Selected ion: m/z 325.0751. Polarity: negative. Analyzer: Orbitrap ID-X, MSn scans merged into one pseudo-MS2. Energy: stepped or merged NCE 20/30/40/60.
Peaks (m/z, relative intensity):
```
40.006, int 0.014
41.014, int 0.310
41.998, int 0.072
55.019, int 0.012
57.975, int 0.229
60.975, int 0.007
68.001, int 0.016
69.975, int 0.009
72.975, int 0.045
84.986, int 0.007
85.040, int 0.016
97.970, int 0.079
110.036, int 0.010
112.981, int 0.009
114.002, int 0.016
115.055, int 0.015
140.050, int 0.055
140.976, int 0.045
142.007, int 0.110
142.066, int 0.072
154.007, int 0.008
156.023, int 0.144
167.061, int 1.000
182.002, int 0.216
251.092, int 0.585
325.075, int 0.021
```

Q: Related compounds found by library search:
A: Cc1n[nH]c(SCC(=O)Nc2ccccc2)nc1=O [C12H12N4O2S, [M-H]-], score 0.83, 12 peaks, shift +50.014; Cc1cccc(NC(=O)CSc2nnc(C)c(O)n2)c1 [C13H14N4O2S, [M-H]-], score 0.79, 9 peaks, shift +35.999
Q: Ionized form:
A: [M-H]-
Q: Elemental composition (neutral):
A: C16H14N4O2S
Q: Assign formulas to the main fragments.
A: 182.002 C6H4N3O2S-; 156.023 C5H6N3OS-; 142.007 C4H4N3OS-; 57.975 CNS-; 41.998 CNO-
Q: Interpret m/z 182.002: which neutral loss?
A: C10H9N
Q: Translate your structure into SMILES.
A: Cc1n[nH]c(SCC(=O)Nc2ccc3ccccc3c2)nc1=O
